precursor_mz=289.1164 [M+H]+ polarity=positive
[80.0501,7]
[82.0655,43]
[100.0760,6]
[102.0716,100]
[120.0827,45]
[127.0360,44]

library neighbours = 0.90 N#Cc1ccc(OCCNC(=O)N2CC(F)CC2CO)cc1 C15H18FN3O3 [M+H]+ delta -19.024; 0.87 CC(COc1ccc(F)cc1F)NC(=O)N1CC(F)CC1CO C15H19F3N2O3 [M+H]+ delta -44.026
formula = C13H15F3N2O2
precursor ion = C13H16F3N2O2+
smiles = O=C(NCc1ccc(F)c(F)c1)N1CC(F)CC1CO
instrument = Bruker timsTOF Pro 2
collision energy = 40 eV
ccs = 164.3
